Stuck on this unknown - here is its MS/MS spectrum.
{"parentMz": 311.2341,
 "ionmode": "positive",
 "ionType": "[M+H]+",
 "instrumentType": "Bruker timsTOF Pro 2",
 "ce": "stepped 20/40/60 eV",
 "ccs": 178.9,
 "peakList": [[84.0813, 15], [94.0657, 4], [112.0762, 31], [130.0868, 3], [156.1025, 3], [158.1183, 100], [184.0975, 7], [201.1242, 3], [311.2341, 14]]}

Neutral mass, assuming [M+H]+: 311.2341 - 1.0073 = 310.2268 Da.
Got 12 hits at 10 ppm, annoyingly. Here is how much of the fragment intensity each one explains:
C17H30N2O3 +3.8 ppm, 100%
C15H32F2N2S +4.5 ppm, 15%
C11H31N6O2P +7.1 ppm, 71%
C10H27FN8O2 +8.8 ppm, 71%
We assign C17H30N2O3, which fits the MS/MS peaks best (+3.8 ppm; RDBE = 4).
Annotated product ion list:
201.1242 C9H17N2O3+, loss of C8H14
184.0975 C9H14NO3+, loss of C8H17N
158.1183 C8H16NO2+, loss of C9H15NO
112.0762 C6H10NO+, loss of C11H21NO2
94.0657 C6H8N+, loss of C11H23NO3
84.0813 C5H10N+, loss of C12H21NO3; tetrahydropyridinium (piperidine type)
The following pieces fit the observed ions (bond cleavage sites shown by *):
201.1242 *NC(=O)N1CCC(C(=O)OCC)CC1
184.0975 *C(=O)N1CCC(C(=O)OCC)CC1
158.1183 *N1CCC(C(=O)OCC)CC1
84.0813 *C1CCN(*)CC1
Output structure CCOC(=O)C1CCN(C(=O)NC2CCCC(C)C2C)CC1, formula C17H30N2O3.
